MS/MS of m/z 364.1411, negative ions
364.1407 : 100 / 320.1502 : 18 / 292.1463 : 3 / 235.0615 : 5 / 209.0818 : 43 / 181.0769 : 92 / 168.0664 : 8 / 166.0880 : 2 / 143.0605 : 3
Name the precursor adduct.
[M-H]-
Formula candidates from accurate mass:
C19H19N5O3 (-1.1 ppm), C13H23F4NO6 (+6.1 ppm), C16H29Cl2N3S (+6.7 ppm), C14H19N7O5 (+9.9 ppm); 72 CHNOPSFCl formulas within 10 ppm
Which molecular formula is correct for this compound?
C19H19N5O3
Which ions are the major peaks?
320.1502 C18H18N5O-; 235.0615 C13H7N4O-; 209.0818 C12H9N4-
From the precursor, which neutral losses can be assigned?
CO2 (carbon dioxide) to 320.1502
Elucidated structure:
Cc1c(C(=O)N(C2CC2)C(C)C(=O)O)nnn1-c1cccc2ncccc12
Instrument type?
Bruker timsTOF Pro 2
Energy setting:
20 eV
Collision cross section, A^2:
183.9
